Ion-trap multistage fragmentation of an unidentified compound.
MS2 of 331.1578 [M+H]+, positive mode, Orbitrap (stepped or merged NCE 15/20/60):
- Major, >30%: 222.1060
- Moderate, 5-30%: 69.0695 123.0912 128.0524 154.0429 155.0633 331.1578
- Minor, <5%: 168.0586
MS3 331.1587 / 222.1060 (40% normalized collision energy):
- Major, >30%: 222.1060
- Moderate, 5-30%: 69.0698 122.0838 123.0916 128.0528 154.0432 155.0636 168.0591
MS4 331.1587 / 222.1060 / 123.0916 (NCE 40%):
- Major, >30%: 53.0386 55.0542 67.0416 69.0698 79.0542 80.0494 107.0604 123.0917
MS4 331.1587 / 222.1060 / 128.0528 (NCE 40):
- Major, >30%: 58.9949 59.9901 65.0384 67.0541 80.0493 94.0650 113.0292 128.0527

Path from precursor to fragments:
C17H23N4OS+, minus C6H7NO gives C11H16N3S+
Elemental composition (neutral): C17H22N4OS
Top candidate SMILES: Cc1cnccc1OCC1CCN(c2nc(C3CC3)ns2)CC1
